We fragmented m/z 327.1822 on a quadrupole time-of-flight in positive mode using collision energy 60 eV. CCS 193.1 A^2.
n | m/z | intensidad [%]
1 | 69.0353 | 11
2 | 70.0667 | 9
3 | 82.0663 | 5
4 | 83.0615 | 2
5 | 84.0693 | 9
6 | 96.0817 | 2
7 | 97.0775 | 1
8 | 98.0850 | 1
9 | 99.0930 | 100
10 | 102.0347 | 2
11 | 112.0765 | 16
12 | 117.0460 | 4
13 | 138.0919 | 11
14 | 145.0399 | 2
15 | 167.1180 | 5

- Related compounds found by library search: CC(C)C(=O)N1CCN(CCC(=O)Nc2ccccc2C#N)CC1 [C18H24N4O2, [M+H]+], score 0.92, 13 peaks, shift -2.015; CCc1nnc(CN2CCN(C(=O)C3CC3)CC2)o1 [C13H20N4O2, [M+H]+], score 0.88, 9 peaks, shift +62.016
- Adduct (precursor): [M+H]+
- State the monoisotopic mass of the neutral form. 326.1743
- Formula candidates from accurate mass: C12H28Cl2N6 (-1.0 ppm), C18H22N4O2 (+2.0 ppm), C16H27N2O3P (-3.1 ppm), C11H27N4O5P (+9.2 ppm), C15H23F5N2 (-9.9 ppm); 33 CHNOPSFCl formulas within 10 ppm
- Which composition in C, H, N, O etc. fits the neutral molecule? C18H22N4O2
- What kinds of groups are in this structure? amide; tertiary amine; nitrile; benzene ring; piperazine
- What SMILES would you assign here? N#Cc1ccc(NC(=O)CCN2CCN(C(=O)C3CC3)CC2)cc1
- Chemical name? N-(4-cyanophenyl)-3-(4-cyclopropanecarbonylpiperazin-1-yl)propanamide
